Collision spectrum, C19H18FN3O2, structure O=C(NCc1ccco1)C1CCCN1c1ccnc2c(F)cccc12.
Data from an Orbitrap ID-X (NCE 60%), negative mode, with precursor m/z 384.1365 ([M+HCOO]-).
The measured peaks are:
44.998[999];
146.041[207];
187.067[128]
